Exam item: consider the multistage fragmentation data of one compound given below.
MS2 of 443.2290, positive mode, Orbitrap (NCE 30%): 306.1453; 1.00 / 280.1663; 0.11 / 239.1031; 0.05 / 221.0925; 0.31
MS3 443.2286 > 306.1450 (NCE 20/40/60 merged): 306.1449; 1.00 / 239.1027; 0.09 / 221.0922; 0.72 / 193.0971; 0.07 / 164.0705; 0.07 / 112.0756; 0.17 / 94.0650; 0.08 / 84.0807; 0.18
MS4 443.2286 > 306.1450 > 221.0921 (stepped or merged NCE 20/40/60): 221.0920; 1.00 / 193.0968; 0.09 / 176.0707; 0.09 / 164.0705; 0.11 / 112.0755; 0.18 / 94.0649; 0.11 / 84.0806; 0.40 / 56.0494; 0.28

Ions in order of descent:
C23H31N4O5+ -(C8H11NO)-> C15H20N3O4+ -(C4H7NO)-> C11H13N2O3+
{"adduct": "[M+H]+", "formula": "C23H30N4O5", "smiles": "COc1ccc(NC(=O)N2CCC(c3nc(C(=O)N4CCOCC4)c(C)o3)CC2)c(C)c1", "name": "N-(4-METHOXY-2-METHYLPHENYL)-4-[5-METHYL-4-(MORPHOLINE-4-CARBONYL)-1,3-OXAZOL-2-YL]PIPERIDINE-1-CARBOXAMIDE"}
